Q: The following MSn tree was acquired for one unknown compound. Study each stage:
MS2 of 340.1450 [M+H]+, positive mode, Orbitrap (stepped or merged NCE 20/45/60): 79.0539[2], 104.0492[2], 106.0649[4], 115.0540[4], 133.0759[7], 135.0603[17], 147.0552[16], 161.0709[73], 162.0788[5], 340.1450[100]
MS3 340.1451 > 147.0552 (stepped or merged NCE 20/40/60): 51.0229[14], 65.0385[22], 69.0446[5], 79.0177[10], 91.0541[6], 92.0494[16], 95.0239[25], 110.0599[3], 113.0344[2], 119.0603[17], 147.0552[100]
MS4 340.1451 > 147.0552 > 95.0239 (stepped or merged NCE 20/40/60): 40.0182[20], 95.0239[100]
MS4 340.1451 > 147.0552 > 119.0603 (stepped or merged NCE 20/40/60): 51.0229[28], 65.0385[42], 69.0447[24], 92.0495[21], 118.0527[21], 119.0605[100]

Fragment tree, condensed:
C19H19FN3O2+ -(C11H12FNO)-> C8H7N2O+ -(C4H4)-> C4H3N2O+
C19H19FN3O2+ -(C11H12FNO)-> C8H7N2O+ -(CO)-> C7H7N2+
formula: C19H18FN3O2
smiles: Cn1nccc1-c1ccc(CNC(=O)C2(c3ccc(F)cc3)CC2)o1
